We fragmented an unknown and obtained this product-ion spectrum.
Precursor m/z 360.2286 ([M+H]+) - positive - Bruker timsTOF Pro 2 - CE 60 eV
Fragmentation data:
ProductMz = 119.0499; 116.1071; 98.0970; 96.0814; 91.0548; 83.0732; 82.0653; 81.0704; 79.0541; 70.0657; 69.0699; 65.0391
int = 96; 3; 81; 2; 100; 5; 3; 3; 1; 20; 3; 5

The [M+H]+ assignment implies a neutral mass of 360.2286 - 1.0073 = 359.2213 Da.
Mass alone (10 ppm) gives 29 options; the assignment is C20H29N3O3, error +1.2 ppm, RDBE 8.
Peak-by-peak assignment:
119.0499 C8H7O+, loss of C12H23N3O2
98.0970 C6H12N+, loss of C14H18N2O3
91.0548 C7H7+, loss of C13H23N3O3
70.0657 C4H8N+, loss of C16H22N2O3
65.0391 C5H5+, loss of C15H25N3O3
The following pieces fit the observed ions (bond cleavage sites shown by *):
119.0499 *C(=O)c1ccc(C)cc1
98.0970 *N1CCCC(*)(C)C1
91.0548 *c1ccc(C)cc1
Identified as 3-hydroxy-3-methyl-N-[1-(4-methylbenzoyl)piperidin-4-yl]piperidine-1-carboxamide (C20H29N3O3); SMILES: C1N(C(=O)NC2CCN(C(=O)c3ccc(C)cc3)CC2)CCCC1(C)O
